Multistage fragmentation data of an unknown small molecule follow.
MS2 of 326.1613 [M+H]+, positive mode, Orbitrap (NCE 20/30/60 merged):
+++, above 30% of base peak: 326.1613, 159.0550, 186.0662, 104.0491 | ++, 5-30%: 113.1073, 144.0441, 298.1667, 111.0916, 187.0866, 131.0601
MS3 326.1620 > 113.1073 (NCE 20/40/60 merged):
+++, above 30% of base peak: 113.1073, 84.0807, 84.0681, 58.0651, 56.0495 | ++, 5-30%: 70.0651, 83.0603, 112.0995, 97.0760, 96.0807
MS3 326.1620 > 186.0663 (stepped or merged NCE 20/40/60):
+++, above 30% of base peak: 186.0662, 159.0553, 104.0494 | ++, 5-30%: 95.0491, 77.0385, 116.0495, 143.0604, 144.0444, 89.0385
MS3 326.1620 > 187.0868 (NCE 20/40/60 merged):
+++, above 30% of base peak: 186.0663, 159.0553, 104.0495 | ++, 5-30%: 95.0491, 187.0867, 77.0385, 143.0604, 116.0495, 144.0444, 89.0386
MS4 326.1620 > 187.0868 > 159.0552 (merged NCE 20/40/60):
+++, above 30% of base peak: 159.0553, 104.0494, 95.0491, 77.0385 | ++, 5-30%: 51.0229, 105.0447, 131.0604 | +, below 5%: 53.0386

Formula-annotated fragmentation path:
C17H20N5O2+ -(C11H7N3O2)-> C6H13N2+
C17H20N5O2+ -(C7H12N2O)-> C10H8N3O+
C17H20N5O2+ -(C6H9N3O)-> C11H11N2O+ -(C2H4)-> C9H7N2O+
FORMULA: C17H19N5O2
SMILES: n1cn(-c2ccc(C)cc2C(=O)N2CCN(C3CC3)C(=O)C2)cn1
